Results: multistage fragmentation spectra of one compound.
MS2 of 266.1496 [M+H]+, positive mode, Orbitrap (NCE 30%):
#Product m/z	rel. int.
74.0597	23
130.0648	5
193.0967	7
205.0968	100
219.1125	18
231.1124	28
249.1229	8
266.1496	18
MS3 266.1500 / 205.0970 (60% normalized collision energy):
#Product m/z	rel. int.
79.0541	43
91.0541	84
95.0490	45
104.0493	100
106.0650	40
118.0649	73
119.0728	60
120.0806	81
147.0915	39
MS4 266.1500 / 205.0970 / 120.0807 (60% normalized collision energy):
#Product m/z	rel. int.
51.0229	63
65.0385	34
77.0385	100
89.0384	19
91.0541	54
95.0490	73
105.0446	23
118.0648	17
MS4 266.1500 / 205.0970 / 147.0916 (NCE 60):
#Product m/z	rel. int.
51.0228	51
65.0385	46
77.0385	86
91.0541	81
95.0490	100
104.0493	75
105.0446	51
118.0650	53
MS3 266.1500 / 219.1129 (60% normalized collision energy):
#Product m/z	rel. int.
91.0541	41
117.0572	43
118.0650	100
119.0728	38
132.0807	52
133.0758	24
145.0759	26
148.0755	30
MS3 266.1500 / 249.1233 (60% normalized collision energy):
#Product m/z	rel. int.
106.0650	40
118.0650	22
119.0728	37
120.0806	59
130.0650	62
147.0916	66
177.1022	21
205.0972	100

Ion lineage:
C13H20N3O3+, minus C2H7NO gives C11H13N2O2+, minus C3H3NO2 gives C8H10N+
C13H20N3O3+, minus C2H7NO gives C11H13N2O2+, minus C2H2O2 gives C9H11N2+
C13H20N3O3+, minus CH5NO gives C12H15N2O2+
C13H20N3O3+, minus H3N gives C13H17N2O3+
Formula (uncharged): C13H19N3O3. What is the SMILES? NCC(O)CNc1ccc(N2CCOCC2=O)cc1.
